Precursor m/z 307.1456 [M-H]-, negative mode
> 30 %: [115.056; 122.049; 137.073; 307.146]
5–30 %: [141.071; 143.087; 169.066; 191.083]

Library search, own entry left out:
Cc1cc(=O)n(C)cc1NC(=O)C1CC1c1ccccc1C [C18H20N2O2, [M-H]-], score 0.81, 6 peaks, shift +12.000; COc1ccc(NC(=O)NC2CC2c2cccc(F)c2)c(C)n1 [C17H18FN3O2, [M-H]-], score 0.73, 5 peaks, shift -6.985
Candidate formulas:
C19H20N2O2 (+1.3 ppm), C14H20F4N2O (+5.5 ppm), C15H26ClFO3 (-8.4 ppm), C13H25ClN2O4 (+8.4 ppm), C17H19F3N2 (+9.2 ppm); 26 CHNOPSFCl formulas within 10 ppm
State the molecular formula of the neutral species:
C19H20N2O2
Write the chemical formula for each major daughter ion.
137.073 C7H9N2O-; 122.049 C6H6N2O-; 115.056 C9H7-
Structure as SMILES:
Cc1cc(=O)n(C)cc1NC(=O)C1CC12CCc1ccccc12
Instrument:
Bruker timsTOF Pro 2
Which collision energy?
stepped 20/40/60 eV
Collision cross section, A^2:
182.7
